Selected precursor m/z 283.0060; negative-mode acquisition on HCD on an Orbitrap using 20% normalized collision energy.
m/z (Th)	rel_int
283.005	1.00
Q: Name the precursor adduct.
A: [M-H]-
Q: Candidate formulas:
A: C10H9ClN4O2S (-0.7 ppm), C9H11Cl2FN2O3 (+0.7 ppm), C7H12N2O6S2 (-1.4 ppm), C7H10ClFN4O3S (-4.7 ppm); 31 CHNOPSFCl formulas within 5 ppm
Q: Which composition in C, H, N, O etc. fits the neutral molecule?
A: C10H9ClN4O2S
